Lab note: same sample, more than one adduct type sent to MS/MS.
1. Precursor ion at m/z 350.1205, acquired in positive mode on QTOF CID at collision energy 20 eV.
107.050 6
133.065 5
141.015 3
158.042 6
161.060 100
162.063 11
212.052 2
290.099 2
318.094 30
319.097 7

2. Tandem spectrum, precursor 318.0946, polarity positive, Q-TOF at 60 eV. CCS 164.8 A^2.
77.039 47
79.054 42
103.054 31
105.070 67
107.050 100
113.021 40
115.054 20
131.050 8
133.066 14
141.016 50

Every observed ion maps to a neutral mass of 349.1132 from 350.1205 as [M+H]+, 349.1135 from 318.0946 as [M+H-CH3OH]+.
{"formula": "C18H17F2NO4", "fragments": "from the [M+H]+ precursor, 318.094 C17H14F2NO3+, 161.060 C10H9O2+, 158.042 C7H6F2NO+, 141.015 C7H3F2O+, 107.050 C7H7O+", "smiles": "COC(=O)C(CNC(=O)c1ccc(F)c(F)c1)Cc1ccc(O)cc1"}
